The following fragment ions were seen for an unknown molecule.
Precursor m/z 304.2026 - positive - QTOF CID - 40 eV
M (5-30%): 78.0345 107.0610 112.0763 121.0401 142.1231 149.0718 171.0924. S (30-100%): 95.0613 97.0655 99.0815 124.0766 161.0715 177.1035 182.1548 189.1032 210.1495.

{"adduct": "[M+H]+", "formula": "C17H25N3O2", "groups": "amide; tertiary amine; pyridine; piperidine", "smiles": "O=C(Nc1ccccn1)C1CCCN(CC2CCOCC2)C1"}
